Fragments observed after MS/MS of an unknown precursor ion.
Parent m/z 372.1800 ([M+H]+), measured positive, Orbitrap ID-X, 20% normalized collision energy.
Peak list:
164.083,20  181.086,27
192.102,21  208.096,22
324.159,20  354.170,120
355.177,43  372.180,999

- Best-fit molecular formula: C21H25NO5
- Classification: Alkaloids and derivatives / Protoberberine alkaloids and derivatives
- Substructures: methoxy, benzene ring
- Assigned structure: COc1cc2c(cc1OC)C1Cc3ccc(OC)c(OC)c3C[N+]1([O-])CC2
- Name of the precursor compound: Corynoxidine
